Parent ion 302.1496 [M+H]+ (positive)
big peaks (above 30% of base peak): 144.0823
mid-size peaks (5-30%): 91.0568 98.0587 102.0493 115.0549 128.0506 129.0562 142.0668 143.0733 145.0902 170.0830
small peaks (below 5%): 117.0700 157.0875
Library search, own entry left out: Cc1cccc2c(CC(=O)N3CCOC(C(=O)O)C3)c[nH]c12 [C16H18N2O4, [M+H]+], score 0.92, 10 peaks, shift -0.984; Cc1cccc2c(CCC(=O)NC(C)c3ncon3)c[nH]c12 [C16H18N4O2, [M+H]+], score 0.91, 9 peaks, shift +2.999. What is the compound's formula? C16H19N3O3. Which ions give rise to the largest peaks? 145.0902 C10H11N+, 144.0823 C10H10N+, 143.0733 C10H9N+, 142.0668 C10H8N+, 128.0506 C9H6N+, 115.0549 C9H7+. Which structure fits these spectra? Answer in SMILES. Cc1ccc2c(CC(=O)NC3(C(N)=O)CCOC3)c[nH]c2c1. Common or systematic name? 3-[2-(6-methyl-1H-indol-3-yl)acetamido]oxolane-3-carboxamide. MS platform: Bruker timsTOF Pro 2. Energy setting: 60 eV. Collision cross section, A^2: 168.2.
